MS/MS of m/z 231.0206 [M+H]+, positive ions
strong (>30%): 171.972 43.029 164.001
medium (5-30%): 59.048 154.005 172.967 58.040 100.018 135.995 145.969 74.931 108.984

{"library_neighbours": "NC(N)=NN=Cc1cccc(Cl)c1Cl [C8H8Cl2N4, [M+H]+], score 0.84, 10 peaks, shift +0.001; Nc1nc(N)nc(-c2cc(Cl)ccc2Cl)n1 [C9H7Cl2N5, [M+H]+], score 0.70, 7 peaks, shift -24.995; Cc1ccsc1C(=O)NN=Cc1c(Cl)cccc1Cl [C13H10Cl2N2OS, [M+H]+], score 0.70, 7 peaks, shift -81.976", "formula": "C8H8Cl2N4", "class": "Benzene and substituted derivatives / Halobenzenes", "smiles": "NC(N)=NN=Cc1c(Cl)cccc1Cl", "name": "guanabenz", "instrument": "Orbitrap ID-X", "collision_energy": "60% (normalized)"}
